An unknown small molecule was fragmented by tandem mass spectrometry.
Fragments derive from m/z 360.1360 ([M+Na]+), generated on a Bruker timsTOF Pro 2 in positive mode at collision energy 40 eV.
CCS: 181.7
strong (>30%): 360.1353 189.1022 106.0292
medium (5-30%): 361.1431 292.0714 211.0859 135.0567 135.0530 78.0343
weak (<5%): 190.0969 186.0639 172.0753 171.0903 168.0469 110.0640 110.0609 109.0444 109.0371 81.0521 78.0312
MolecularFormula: C16H23N3O3S
Deduced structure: O=C(c1ccccn1)N1CCCC(S(=O)(=O)NC2CCCC2)C1
